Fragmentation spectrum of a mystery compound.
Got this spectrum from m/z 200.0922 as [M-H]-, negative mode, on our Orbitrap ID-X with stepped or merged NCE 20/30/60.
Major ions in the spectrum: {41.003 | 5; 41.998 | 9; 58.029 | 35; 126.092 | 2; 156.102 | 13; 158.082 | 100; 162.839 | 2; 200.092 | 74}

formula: C9H15NO4
smiles: CC(=O)NC(C(=O)O)C1CCOCC1
